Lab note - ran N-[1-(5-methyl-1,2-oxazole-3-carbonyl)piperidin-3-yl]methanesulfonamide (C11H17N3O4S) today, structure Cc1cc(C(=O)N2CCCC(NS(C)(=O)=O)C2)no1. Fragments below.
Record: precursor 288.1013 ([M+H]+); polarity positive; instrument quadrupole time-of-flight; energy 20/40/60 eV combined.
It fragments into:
84.081: 0.163
110.024: 1.000
110.061: 0.266
127.087: 0.550
165.103: 0.216
193.098: 0.723
205.065: 0.205
288.102: 0.400
Ion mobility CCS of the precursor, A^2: 159.3
